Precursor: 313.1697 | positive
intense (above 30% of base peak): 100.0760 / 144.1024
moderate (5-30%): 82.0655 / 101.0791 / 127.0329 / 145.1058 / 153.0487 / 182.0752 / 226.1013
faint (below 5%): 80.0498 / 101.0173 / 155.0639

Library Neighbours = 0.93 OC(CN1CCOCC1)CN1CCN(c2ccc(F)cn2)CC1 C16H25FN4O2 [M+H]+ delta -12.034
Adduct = [M+H]+
Neutral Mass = 312.1620
Formula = C14H24N4O2S
Fragments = 144.1024 C7H14NO2+; 127.0329 C5H7N2S+; 100.0760 C5H10NO+
Rdbe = 5
Smiles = OC(CN1CCOCC1)CN1CCN(c2nccs2)CC1
Instrument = Bruker timsTOF Pro 2
Collision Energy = 40 eV
Ccs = 171.8
